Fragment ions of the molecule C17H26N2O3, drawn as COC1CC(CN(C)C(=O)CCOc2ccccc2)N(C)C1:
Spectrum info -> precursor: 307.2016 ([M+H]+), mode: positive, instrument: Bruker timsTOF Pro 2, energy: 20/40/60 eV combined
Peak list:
[307.202, 100] "C17H27N2O3+" | [213.160, 21] "C11H21N2O2+" | [128.107, 63] "C7H14NO+" | [96.081, 38] "C6H10N+" | [94.066, 12] "C6H8N+" | [82.065, 6] "C5H8N+" | [81.057, 7] "C5H7N+" | [77.039, 7] "C6H5+"
